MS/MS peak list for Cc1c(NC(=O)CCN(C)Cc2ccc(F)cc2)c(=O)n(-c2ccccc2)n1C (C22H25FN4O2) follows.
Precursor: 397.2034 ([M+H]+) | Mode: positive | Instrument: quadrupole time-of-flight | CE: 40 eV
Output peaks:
strong (>30%): 109.0451 [C7H6F+] 240.1134 [C14H14N3O+] 152.0873 [C9H11FN+]
medium (5-30%): 204.1136 [C11H14N3O+]
weak (<5%): 258.1241 [C14H16N3O2+] 158.0604 [C10H8NO+]
CCS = 191.5
